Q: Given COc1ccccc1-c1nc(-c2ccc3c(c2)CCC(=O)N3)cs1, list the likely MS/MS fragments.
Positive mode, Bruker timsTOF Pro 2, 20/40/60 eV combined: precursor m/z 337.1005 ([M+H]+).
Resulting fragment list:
m/z 130.066 | 6 "C9H8N+"; 142.066 | 5; 143.074 | 8; 147.027 | 5; 148.031 | 7; 162.038 | 3 "C9H8NS+"; 171.068 | 13; 174.038 | 14 "C10H8NS+"; 175.045 | 16 "C10H9NS+"; 203.041 | 18; 204.048 | 16; 267.072 | 6 "C16H13NOS+"; 293.075 | 5 "C17H13N2OS+"; 294.082 | 6 "C17H14N2OS+"; 322.077 | 32 "C18H14N2O2S+"; 337.101 | 100 "C19H17N2O2S+".
CCS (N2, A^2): 180.8
